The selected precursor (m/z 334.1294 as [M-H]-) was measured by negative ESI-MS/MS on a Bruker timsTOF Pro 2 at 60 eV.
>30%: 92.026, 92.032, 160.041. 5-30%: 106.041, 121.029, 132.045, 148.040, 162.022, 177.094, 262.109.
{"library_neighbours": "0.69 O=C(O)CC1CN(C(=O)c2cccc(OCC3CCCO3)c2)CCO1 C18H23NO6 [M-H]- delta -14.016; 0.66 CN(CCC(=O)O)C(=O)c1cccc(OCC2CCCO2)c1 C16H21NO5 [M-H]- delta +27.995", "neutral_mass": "335.1369", "candidate_formulas": "C17H21NO6 (-0.6 ppm), C13H17F4N5O (-0.7 ppm), C15H20F3NO4 (+6.7 ppm), C12H23Cl2N7 (-7.5 ppm), C15H18FN5O3 (-8.0 ppm); 47 CHNOPSFCl formulas within 10 ppm", "formula": "C17H21NO6", "fragments": "160.041 C9H6NO2-; 148.040 C8H6NO2-; 132.045 C8H6NO-; 121.029 C7H5O2-; 92.026 C6H4O-", "smiles": "O=C(O)C1CN(C(=O)c2cccc(OCC3CCCO3)c2)CCO1"}
